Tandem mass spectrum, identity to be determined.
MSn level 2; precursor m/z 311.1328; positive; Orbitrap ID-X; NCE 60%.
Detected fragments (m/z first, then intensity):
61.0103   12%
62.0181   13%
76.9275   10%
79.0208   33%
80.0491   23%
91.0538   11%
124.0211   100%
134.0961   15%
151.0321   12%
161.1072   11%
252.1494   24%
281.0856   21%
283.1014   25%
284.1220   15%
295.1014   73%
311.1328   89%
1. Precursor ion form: [M+H]+
2. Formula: C17H18N4S
3. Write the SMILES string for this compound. CCc1nc(Nc2nc3ccccc3s2)nc2c1CCCC2
